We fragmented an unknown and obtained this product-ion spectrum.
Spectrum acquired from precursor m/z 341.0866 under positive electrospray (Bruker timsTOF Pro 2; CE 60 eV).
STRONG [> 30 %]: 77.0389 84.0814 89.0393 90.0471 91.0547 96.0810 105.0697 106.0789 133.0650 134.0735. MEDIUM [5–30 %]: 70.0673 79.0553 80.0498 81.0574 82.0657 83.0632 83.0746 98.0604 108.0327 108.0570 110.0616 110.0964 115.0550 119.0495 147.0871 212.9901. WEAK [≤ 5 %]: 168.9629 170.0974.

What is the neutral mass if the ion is [M+H]+? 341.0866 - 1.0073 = 340.0793 Da.
Elemental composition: C15H21BrN2O2, +2.0 ppm, RDBE 6.
The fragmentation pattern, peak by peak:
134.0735 C9H10O+, loss of C6H12BrN2O
133.0650 C9H9O+, loss of C6H13BrN2O
91.0547 C7H7+, loss of C8H15BrN2O2
90.0471 C7H6+, loss of C8H16BrN2O2
84.0814 C5H10N+, loss of C10H12BrNO2; tetrahydropyridinium (piperidine type)
Q: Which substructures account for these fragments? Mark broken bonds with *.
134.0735 *c1cc(C)ccc1OC(*)C
133.0650 *c1cc(C)ccc1OC(*)C
91.0547 *c1ccc(C)cc1*
90.0471 *c1ccc(C)cc1*
Final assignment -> 1-(3-aminopiperidin-1-yl)-2-(2-bromo-4-methylphenoxy)propan-1-one, C15H21BrN2O2, Cc1ccc(OC(C)C(=O)N2CCCC(N)C2)c(Br)c1
